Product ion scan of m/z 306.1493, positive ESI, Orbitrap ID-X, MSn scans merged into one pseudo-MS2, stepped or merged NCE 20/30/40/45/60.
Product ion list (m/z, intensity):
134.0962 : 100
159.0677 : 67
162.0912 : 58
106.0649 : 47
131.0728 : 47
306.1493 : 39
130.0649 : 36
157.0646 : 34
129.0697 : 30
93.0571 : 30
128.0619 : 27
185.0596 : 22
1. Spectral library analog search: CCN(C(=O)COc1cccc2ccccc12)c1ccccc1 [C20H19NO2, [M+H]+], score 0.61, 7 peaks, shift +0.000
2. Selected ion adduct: [M+H]+
3. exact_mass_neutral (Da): 305.1416
4. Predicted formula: C20H19NO2
5. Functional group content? amide, benzene ring
6. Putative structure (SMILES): O=C(COc1ccc2ccccc2c1)N(CC)c1ccccc1
